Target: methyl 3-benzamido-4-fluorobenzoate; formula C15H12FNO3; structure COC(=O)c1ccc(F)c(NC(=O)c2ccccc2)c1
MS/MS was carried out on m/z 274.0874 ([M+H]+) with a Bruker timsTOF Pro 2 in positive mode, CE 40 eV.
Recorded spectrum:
77.039=48 (C6H5+)|105.034=100 (C7H5O+)|138.036=4 (C7H5FNO+)|139.019=3 (C7H4FO2+)|166.065=2 (C12H8N+)|168.047=3 (C8H7FNO2+)|188.051=3|194.061=5
196.056=6 (C13H7FN+)|214.066=2 (C13H9FNO+)|222.058=3|242.061=6 (C14H9FNO2+)
